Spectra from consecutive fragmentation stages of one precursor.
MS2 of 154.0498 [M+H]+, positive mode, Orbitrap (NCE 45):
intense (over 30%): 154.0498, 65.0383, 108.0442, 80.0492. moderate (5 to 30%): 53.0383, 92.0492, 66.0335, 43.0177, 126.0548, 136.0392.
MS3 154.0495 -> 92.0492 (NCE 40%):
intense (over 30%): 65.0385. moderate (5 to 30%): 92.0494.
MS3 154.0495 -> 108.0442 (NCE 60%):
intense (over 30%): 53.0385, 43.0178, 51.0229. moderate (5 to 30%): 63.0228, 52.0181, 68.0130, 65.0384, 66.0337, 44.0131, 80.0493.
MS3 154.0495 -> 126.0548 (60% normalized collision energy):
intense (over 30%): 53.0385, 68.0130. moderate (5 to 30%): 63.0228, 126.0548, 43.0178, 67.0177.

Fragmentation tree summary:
C7H8NO3+ -(CH2O3)-> C6H6N+
C7H8NO3+ -(CH2O2)-> C6H6NO+
C7H8NO3+ -(CO)-> C6H8NO2+
FORMULA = C7H7NO3
SMILES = Cc1cc(=O)[nH]cc1C(=O)O
